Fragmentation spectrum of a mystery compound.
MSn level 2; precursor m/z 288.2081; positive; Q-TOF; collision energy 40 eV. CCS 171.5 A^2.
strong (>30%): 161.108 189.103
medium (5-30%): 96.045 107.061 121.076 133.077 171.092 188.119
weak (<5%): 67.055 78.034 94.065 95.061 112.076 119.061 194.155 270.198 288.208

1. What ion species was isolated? [M+H]+
2. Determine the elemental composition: C17H25N3O
3. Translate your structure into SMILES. O=C(NCC1CCCC1)C1CCCN(c2ccccn2)C1
